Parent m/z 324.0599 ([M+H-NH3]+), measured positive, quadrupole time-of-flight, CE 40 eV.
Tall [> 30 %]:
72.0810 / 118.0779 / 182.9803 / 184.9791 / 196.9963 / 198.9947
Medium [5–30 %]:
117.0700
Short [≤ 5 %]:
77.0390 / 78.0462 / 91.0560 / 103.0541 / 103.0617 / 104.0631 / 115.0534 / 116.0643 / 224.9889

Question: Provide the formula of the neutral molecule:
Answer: C15H21BrN2O2
Question: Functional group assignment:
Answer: amide; benzene ring; aryl bromide
Question: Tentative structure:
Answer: Cc1cc(CCC(=O)N(CC(N)=O)C(C)C)ccc1Br
